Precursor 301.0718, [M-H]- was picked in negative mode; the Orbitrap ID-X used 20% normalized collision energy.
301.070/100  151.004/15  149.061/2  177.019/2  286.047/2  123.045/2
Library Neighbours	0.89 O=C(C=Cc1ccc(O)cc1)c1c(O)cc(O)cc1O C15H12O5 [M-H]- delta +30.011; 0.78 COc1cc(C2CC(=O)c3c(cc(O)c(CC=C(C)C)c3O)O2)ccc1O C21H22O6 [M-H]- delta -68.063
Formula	C16H14O6
Fragments	151.004 C7H3O4-
Rdbe	10
Np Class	Shikimates and Phenylpropanoids > Flavonoids
Smiles	COc1cc(C2CC(=O)c3c(O)cc(O)cc3O2)ccc1O
Name	Homoeriodictyol
Reported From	Eriodictyon californicum, Viscum angulatum and 9 more
